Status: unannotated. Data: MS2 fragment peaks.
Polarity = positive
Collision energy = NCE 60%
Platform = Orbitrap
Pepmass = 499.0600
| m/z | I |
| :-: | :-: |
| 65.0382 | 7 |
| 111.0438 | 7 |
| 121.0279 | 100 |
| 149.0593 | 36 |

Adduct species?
[M+H]+
Molecular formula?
C21H23IO6
Does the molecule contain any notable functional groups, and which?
ester; ketone; benzene ring
SMILES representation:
CCOc1ccc(C(=O)Oc2c(I)c(OCC)cc(OCC)c2C(C)=O)cc1
Can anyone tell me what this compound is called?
2-acetyl-3,5-diethoxy-6-iodophenyl4-ethoxybenzoate
